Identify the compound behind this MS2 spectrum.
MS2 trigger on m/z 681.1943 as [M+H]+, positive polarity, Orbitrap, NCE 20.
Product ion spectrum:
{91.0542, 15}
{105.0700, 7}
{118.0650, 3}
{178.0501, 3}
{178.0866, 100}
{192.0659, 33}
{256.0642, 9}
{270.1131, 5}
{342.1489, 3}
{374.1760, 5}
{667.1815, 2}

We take [M+H]+, so the intact neutral weighs 681.1943 - 1.0073 = 680.1870 Da.
Elemental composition C34H36N2O9S2 (+1.2 ppm, RDBE 18), picked from 667 formulas within 5 ppm.
Assign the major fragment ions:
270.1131 C16H16NO3+, loss of C18H21NO6S2
256.0642 C11H14NO4S+, loss of C23H23NO5S
178.0866 C10H12NO2+, loss of C24H25NO7S2
105.0700 C8H9+, loss of C26H28N2O9S2
91.0542 C7H7+, loss of C27H30N2O9S2; benzyl/tropylium
Rough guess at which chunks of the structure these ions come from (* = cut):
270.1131 *N(*)c1ccc(OCc2ccc(C)cc2)c(C(=O)OC)c1
256.0642 *Cc1ccc(N(CC(=O)OC)S(C)(=O)=O)cc1
178.0866 *Cc1ccc(N(*)CC(=O)OC)cc1
105.0700 *Cc1ccc(C)cc1
Identification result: PTP1B-IN-2 (C34H36N2O9S2) with SMILES COC(=O)CN(c1ccc(CN(c2ccc(OCc3ccc(C)cc3)c(C(=O)OC)c2)S(=O)(=O)Cc2ccccc2)cc1)S(C)(=O)=O.
